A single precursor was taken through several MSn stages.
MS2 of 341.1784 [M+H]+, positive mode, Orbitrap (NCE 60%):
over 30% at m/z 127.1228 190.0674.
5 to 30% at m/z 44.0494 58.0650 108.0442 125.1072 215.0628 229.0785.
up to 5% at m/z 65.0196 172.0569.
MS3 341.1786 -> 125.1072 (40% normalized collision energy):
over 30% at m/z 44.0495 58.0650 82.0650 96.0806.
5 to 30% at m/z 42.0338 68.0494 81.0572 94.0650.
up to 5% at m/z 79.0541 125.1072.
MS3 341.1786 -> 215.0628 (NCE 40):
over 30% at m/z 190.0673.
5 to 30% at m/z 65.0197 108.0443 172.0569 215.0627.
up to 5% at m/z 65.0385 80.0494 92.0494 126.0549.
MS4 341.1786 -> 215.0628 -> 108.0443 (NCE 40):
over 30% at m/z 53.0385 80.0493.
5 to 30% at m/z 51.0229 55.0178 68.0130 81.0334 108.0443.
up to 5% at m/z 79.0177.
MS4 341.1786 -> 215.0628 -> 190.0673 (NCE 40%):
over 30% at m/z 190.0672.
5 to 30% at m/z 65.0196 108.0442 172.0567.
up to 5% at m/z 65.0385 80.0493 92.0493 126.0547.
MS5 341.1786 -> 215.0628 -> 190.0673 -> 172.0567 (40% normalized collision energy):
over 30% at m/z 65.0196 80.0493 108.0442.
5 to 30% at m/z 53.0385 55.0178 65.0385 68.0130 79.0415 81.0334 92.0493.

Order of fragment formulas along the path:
C16H23F2N4O2+ -(C9H10F2N2O2)-> C7H13N2+
C16H23F2N4O2+ -(C7H14N2)-> C9H9F2N2O2+ -(C3H3F2NO)-> C6H6NO+
FORMULA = C16H22F2N4O2
SMILES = CN1CC2CN(C(=O)NCc3cc(OCC(F)F)ccn3)CC2C1
